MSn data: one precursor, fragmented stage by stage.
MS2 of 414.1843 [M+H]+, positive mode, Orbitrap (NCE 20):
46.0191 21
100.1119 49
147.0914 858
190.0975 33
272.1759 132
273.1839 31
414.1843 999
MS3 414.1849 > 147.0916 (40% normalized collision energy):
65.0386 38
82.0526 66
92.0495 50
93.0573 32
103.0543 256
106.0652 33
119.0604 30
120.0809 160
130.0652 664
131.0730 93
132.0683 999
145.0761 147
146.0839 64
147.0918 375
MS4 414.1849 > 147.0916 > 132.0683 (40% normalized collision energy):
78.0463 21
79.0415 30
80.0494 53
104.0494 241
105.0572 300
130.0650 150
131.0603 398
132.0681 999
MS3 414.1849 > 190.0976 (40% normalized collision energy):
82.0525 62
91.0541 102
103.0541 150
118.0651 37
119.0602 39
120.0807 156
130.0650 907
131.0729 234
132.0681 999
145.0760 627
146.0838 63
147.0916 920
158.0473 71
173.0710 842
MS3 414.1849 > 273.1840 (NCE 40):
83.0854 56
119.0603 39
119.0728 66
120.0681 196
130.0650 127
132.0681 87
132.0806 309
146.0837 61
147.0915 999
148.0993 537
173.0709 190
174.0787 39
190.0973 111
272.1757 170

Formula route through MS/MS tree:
C22H28N3O3S+ -(C13H17NO3S)-> C9H11N2+ -(CH3)-> C8H8N2+
C22H28N3O3S+ -(C12H16O2S)-> C10H12N3O+
Which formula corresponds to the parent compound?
C22H27N3O3S
Resolved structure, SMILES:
O=C(Nc1ccc2c(c1)CCCN2S(=O)(=O)c1ccccc1)NC1CCCCC1
